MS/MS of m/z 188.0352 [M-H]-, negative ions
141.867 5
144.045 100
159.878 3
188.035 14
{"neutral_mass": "189.0426", "formula": "C10H7NO3", "fragments": "144.045 C9H6NO-", "neutral_losses": "CO2 (carbon dioxide) to 144.045", "groups": "carboxylic acid, benzene ring", "smiles": "O=C(O)c1cccc(-c2cnco2)c1", "name": "3-(1,3-oxazol-5-yl)benzoic Acid", "instrument": "Orbitrap ID-X", "collision_energy": "NCE 20"}
